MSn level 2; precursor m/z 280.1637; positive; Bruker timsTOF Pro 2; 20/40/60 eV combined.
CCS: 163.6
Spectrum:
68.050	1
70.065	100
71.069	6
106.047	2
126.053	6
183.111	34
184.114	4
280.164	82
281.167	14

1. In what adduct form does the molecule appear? [M+H]+
2. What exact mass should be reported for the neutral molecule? 279.1558
3. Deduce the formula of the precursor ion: C12H21F3N3O+
4. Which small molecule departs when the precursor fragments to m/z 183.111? C5H7NO
5. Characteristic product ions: 70.065 = pyrrolinium (proline/pyrrolidine immonium)
6. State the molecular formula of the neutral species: C12H20F3N3O
7. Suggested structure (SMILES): C1(C)CN(C(=O)C2CCCN2)CCN1CC(F)(F)F
